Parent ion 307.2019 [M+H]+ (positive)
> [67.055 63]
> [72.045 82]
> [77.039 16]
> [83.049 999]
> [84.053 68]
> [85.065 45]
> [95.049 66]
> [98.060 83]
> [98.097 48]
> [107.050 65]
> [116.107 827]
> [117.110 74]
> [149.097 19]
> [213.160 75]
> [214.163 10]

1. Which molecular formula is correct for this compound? C17H26N2O3
2. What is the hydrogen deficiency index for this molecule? 6
3. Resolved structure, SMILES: CC(NC(=O)N(C)CC1CCOC1)C(C)Oc1ccccc1
4. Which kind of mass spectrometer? Bruker timsTOF Pro 2
5. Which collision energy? 40 eV
6. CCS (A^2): 173.1
